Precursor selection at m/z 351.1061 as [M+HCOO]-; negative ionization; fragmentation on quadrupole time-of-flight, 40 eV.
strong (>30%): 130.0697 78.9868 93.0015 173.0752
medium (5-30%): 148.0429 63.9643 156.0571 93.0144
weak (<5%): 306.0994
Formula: C12H22N2O3S2
Smiles: CC1(CNC(=O)NC2CCCS(=O)(=O)C2)CCCS1
